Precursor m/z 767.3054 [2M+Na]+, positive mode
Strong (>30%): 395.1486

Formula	C22H20N4O2
Fragments	395.1486 C22H20N4NaO2+
Instrument	Bruker timsTOF Pro 2
Collision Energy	60 eV
Ccs	284.3
